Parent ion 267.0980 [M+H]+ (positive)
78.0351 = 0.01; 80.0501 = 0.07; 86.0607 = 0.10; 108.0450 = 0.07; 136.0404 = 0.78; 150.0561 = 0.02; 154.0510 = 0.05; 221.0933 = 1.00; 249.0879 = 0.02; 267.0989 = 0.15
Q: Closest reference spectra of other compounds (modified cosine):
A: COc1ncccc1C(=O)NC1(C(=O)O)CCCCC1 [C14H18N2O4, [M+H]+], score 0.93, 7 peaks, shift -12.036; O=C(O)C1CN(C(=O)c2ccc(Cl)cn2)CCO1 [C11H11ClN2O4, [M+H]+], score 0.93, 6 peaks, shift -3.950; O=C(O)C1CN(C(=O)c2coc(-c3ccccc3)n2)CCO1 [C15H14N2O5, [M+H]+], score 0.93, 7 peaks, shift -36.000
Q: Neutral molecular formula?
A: C12H14N2O5
Q: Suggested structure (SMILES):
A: O=C(O)C1COCCN1C(=O)c1coc(C2CC2)n1
Q: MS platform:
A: Bruker timsTOF Pro 2
Q: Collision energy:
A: 20/40/60 eV combined
Q: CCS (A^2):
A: 158.0
